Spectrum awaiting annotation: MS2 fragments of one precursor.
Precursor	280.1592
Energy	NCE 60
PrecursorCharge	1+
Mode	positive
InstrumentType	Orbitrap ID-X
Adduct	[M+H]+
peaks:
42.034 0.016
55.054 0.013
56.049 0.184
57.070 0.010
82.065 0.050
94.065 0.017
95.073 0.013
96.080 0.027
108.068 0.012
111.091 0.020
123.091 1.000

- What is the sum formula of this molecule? C13H21N5S
- Structure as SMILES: Cc1nn(C)c(C)c1CNc1nc(C(C)(C)C)ns1
